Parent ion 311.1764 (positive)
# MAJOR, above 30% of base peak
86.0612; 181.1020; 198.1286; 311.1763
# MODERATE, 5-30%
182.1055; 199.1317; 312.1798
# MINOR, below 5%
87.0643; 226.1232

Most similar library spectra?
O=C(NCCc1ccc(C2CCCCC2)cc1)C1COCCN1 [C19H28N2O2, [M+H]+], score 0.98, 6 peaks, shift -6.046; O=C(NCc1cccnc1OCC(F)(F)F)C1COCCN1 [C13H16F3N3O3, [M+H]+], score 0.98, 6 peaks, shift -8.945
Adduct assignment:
[M+H]+
Monoisotopic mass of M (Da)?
310.1681
Possible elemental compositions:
C14H25F3N2S (+0.2 ppm), C19H22N2O2 (+3.2 ppm), C11H27ClN6S (-4.9 ppm), C16H26N2O2S (-7.7 ppm); 26 CHNOPSFCl formulas within 10 ppm
Write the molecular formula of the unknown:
C19H22N2O2
Major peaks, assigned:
198.1286 C14H16N+, 181.1020 C14H13+, 86.0612 C4H8NO+
Substructures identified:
amide, secondary amine, benzene ring, morpholine
Q: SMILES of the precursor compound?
O=C(NCCc1ccc(-c2ccccc2)cc1)C1COCCN1
Instrument:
Bruker timsTOF Pro 2
Energy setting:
20 eV
Collision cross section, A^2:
171.1
